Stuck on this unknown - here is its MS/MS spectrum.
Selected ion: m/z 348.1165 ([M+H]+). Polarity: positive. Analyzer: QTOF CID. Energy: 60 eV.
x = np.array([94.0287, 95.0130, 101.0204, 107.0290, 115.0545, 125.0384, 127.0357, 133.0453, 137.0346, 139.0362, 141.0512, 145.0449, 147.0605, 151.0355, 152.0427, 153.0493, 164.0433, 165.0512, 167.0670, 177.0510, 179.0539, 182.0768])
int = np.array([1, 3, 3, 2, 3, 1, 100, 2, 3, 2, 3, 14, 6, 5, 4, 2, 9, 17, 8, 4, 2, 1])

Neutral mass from [M+H]+: 348.1165 - 1.0073 = 347.1092 Da.
Taking C17H15F2N3O3 from the 81 candidates at 10 ppm (+3.1 ppm error, RDBE 11).
Key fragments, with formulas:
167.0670 C10H9F2+, loss of C7H7N3O3
165.0512 C10H7F2+, loss of C7H9N3O3
164.0433 C10H6F2+, loss of C7H10N3O3
151.0355 C9H5F2+, loss of C8H11N3O3
147.0605 C10H8F+, loss of C7H8FN3O3
145.0449 C10H6F+, loss of C7H10FN3O3
127.0357 C7H5F2+, loss of C10H11N3O3
Identification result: 5-(3,4-difluorophenyl)-1-{[5-(furan-2-yl)-1,3,4-oxadiazol-2-yl]methyl}pyrrolidin-3-ol (C17H15F2N3O3) with SMILES n1nc(CN2CC(O)CC2c2ccc(F)c(F)c2)oc1-c1ccco1.
